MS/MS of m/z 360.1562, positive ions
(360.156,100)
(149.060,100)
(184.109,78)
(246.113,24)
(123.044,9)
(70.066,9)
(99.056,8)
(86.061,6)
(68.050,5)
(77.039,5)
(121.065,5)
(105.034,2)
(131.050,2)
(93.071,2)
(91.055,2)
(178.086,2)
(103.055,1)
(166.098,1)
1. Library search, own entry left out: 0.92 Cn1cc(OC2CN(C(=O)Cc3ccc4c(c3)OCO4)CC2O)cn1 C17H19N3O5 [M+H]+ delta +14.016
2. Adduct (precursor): [M+H]+
3. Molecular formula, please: C18H21N3O5
4. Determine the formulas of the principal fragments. 246.113 C14H16NO3+; 184.109 C8H14N3O2+; 149.060 C9H9O2+; 123.044 C7H7O2+; 70.066 C4H8N+
5. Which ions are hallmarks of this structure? 77.039 = phenyl, 70.066 = pyrrolinium (proline/pyrrolidine immonium)
6. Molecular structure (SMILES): Cn1cc(OC2CN(C(=O)Cc3ccc4c(c3)OCCO4)CC2O)cn1
7. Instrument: Bruker timsTOF Pro 2
8. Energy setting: stepped 20/40/60 eV
9. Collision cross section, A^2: 192.0
